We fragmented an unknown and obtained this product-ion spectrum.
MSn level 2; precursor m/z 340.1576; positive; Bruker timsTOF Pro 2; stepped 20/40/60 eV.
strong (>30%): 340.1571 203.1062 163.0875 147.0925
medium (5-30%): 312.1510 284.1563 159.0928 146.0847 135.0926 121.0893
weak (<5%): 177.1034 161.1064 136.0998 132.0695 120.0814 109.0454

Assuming [M+H]+, what neutral mass results? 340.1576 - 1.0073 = 339.1503 Da.
10 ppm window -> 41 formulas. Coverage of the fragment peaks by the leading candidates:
C15H19F2N5O2 -1.1 ppm, 100%
C18H18FN5O +2.3 ppm, 100%
C16H23FN3O2P -2.6 ppm, 100%
Both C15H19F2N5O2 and C18H18FN5O rationalize the MS/MS pattern to the same extent, and the correct formula is C18H18FN5O (+2.3 ppm, RDBE 12).
Explained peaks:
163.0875 C9H11N2O+, loss of C9H8FN3
109.0454 C7H6F+, loss of C11H13N5O; fluorobenzyl
Structure: Cc1cc(C)c(NC(=O)c2cn(Cc3cccc(F)c3)nn2)c(C)n1 (C18H18FN5O).
